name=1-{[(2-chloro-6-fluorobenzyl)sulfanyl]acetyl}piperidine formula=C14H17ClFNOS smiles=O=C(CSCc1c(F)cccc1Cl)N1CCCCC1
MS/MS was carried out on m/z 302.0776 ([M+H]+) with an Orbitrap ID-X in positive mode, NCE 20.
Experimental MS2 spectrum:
62.018 5
86.096 70
143.005 29
188.993 2
302.078 100
